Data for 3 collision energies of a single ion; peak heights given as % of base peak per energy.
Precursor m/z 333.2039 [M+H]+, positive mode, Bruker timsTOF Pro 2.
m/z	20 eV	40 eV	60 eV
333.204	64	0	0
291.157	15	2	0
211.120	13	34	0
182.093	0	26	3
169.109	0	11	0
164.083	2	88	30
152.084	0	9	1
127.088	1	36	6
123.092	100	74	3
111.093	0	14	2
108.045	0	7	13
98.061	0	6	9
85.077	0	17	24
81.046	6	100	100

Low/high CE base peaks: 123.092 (C7H11N2+) / 81.046 (C4H5N2+).
Question: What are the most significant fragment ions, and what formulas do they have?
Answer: 291.157 C13H19N6O2+; 211.120 C9H15N4O2+; 182.093 C8H12N3O2+; 169.109 C7H13N4O+; 164.083 C8H10N3O+; 127.088 C6H11N2O+; 123.092 C7H11N2+; 111.093 C6H11N2+
Question: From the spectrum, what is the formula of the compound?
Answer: C16H24N6O2
Question: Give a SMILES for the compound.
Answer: CC(=O)NC1(c2nc(C)no2)CCN(Cc2cncn2C(C)C)C1
